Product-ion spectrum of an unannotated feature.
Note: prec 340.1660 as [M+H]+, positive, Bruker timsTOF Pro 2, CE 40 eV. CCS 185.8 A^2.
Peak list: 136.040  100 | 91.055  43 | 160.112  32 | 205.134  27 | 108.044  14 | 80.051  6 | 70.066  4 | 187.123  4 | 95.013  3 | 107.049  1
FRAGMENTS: 160.112 C11H14N+, 136.040 C7H6NO2+, 91.055 C7H7+
DIAGNOSTIC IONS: 91.055 = benzyl/tropylium
FORMULA: C19H21N3O3
RDBE: 11
GROUPS: amide, lactam, phenol, benzene ring, pyridine
SMILES: Cc1nc(O)ccc1C(=O)NC1CCCN(Cc2ccccc2)C1=O
NAME: N-(1-benzyl-2-oxopiperidin-3-yl)-6-hydroxy-2-methylpyridine-3-carboxamide
